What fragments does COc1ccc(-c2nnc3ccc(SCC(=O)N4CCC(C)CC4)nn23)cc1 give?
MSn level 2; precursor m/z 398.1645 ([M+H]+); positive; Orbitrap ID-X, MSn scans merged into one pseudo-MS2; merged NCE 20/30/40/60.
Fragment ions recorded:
30-100%: 55.054 69.070 130.068 172.079 398.165. 5-30%: 41.039 56.049 59.990 62.006 82.065 83.085 88.021 98.096 100.112 126.091. 0-5%: 42.034 96.081 97.088 144.084 227.093.
